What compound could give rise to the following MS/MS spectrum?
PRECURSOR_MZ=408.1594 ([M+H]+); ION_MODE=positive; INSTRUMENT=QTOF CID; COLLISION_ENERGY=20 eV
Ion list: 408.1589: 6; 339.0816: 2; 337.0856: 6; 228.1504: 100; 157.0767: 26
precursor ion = C22H23ClN5O+
fragments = 228.1504 C14H18N3+, 157.0767 C10H9N2+
formula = C22H22ClN5O
groups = tertiary amine; benzene ring; pyrazole; aryl chloride
name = {[5-(2-chlorophenyl)-1,3,4-oxadiazol-2-yl]methyl}[(1-phenyl-1H-pyrazol-3-yl)methyl]propylamine
smiles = CCCN(Cc1ccn(-c2ccccc2)n1)Cc1nnc(-c2ccccc2Cl)o1
